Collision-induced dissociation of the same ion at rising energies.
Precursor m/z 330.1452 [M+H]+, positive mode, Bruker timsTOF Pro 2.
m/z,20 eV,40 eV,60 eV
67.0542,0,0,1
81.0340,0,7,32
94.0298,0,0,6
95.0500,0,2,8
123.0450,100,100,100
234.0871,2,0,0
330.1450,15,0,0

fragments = 123.0450 C7H7O2+; 81.0340 C5H5O+
formula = C17H19N3O4
smiles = Cc1cc(C(=O)N2CCN(C(=O)c3ncccc3O)CC2)c(C)o1
